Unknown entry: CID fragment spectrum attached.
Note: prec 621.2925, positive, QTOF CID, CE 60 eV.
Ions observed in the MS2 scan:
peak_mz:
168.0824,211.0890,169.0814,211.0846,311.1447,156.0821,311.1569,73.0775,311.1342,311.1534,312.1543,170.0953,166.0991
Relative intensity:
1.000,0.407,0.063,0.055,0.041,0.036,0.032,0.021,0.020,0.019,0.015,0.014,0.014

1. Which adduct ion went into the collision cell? [2M+H]+
2. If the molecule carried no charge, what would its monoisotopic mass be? 310.1430
3. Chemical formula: C17H18N4O2
4. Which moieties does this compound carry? lactam, urea, benzene ring, pyridine, piperazine
5. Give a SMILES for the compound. O=C1CN(C(=O)NCc2ccc(-c3cccnc3)cc2)CCN1
